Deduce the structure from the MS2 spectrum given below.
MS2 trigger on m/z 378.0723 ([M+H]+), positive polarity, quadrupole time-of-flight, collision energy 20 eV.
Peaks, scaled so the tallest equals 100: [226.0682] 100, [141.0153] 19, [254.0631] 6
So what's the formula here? C17H13F2N3O3S. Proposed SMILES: O=C(c1cccc(F)c1F)N1CCOCC1c1nc(-c2cccs2)no1.
